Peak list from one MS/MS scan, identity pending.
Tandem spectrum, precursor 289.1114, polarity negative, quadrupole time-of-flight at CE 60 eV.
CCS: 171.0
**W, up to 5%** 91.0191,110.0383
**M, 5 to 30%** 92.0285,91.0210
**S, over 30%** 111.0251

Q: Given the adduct [M-H]-, what is the neutral mass? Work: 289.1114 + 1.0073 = 290.1187 Da.
With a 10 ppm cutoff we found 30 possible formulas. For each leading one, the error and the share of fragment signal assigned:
C16H19ClN2O +0.3 ppm, 100%
C8H21Cl2FN6 -0.7 ppm, 100%
C15H19N2O2P +0.9 ppm, 100%
C14H15FN4O2 +2.7 ppm, 100%
C13H19FO6 +7.3 ppm, 100%
The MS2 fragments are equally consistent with C14H15FN4O2 and with C13H19FO6; C14H15FN4O2 is the formula (+2.7 ppm, RDBE 9).
Consistent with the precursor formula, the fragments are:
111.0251 C6H4FO-, loss of C8H10N4O
91.0191 C6H3O-, loss of C8H11FN4O
The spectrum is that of N-ethyl-2-{[4-(4-fluorophenoxy)pyrimidin-2-yl]amino}acetamide, C14H15FN4O2, SMILES CCNC(=O)CNc1nccc(Oc2ccc(F)cc2)n1.
